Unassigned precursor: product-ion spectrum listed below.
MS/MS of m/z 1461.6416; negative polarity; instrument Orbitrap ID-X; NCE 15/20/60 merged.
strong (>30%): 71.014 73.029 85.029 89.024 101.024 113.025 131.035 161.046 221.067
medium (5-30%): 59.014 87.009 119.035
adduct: [M+HCOO]-
formula: C64H104O34
smiles: CC1OC(OC2C(OC(=O)C34CCC(C)(C)CC3C3=CCC5C6(C)CC(O)C(OC7OC(COC8OC(COC9OC(CO)C(O)C(O)C9O)C(O)C(O)C8O)C(O)C(O)C7O)C(CO)(CO)C6CCC5(C)C3(C)CC4O)OCC(O)C2O)C(O)C(O)C1OC1OCC(O)C(O)C1O
name: Deapi-platycoside E
